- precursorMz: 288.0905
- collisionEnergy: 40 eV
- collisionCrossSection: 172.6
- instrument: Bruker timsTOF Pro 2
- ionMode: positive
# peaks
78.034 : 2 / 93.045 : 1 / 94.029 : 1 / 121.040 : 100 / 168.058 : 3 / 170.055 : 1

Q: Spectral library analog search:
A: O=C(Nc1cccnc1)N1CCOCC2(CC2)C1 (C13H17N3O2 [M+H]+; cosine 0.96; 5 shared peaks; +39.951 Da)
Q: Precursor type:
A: [M+H]+
Q: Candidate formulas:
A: C11H15FN3O3P (-1.0 ppm), C15H14ClN3O (+2.4 ppm), C13H19ClNO2P (-3.4 ppm), C13H10FN5O2 (+4.8 ppm), C16H9N5O (+8.8 ppm); 34 CHNOPSFCl formulas within 10 ppm
Q: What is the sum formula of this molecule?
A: C15H14ClN3O
Q: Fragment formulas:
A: 168.058 C9H11ClN+, 121.040 C6H5N2O+
Q: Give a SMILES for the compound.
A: c12cccc(Cl)c1CCN(C(=O)Nc1cccnc1)C2
